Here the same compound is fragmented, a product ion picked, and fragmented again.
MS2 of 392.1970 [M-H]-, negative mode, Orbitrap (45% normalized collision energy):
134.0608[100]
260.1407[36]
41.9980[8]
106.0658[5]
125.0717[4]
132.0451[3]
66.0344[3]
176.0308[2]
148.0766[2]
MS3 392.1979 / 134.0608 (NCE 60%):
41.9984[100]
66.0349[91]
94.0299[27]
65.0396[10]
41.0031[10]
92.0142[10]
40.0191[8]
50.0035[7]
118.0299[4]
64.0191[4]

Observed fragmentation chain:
C23H26N3O3-, minus C15H18N2O2 gives C8H8NO-
Question: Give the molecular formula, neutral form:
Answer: C23H27N3O3
Question: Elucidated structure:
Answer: O=C(NC1CCN(C(=O)CCc2ccccc2)CC1)c1cc(C2CC2)[nH]c(=O)c1
